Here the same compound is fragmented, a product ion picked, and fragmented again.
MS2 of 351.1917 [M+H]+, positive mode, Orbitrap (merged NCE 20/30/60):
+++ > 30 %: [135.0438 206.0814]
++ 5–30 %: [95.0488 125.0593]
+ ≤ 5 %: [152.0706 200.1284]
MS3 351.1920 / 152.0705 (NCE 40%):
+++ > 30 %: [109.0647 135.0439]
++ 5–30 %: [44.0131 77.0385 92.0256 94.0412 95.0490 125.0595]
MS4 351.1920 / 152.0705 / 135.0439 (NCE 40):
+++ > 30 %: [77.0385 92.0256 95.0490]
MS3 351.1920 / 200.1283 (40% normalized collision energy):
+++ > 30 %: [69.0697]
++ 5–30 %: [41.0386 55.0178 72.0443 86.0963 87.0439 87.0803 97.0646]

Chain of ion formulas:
C18H27N2O5+, minus C10H17NO3 gives C8H10NO2+, minus H3N gives C8H7O2+
C18H27N2O5+, minus C8H9NO2 gives C10H18NO3+
formula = C18H26N2O5
smiles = COC(=O)C(CC(C)C)NC(=O)CCNC(=O)c1ccc(OC)cc1
